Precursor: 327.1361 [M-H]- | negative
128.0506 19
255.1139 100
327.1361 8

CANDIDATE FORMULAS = C18H20N2O4 (+3.3 ppm), C8H19ClF2N10 (-5.2 ppm), C12H29N2O2PS2 (+7.8 ppm), C17H23F2O2P (+9.2 ppm); 51 CHNOPSFCl formulas within 10 ppm
FORMULA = C18H20N2O4
SMILES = O=C(O)CCN(CC1CCCO1)C(=O)c1cncc2ccccc12
INSTRUMENT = Bruker timsTOF Pro 2
COLLISION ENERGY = 20 eV
CCS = 179.9
